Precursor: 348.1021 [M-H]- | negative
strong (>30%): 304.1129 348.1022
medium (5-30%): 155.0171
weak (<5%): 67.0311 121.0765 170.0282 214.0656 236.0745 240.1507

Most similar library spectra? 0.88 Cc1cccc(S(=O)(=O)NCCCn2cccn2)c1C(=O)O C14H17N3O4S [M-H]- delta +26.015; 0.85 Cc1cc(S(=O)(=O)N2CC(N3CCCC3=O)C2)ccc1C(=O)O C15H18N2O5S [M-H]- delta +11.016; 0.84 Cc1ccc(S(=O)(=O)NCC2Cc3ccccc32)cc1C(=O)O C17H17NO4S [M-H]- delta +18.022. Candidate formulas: C16H19N3O4S (-0.7 ppm), C16H16F5NO2 (-2.1 ppm), C14H18F3N3O2S (+6.3 ppm), C14H22ClFN3O2P (-8.1 ppm), C12H25ClFNO5S (-9.2 ppm); 88 CHNOPSFCl formulas within 10 ppm. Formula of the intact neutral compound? C16H19N3O4S. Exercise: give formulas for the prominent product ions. 304.1129 C15H18N3O2S-; 214.0656 C8H12N3O2S-; 170.0282 C7H8NO2S-; 155.0171 C7H7O2S-. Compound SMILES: Cc1ccccc1S(=O)(=O)N1CCCC(n2cc(C(=O)O)cn2)C1. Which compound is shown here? 1-[1-(2-methylbenzenesulfonyl)piperidin-3-yl]-1H-pyrazole-4-carboxylic acid. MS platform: Bruker timsTOF Pro 2. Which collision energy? 20 eV. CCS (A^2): 176.4.
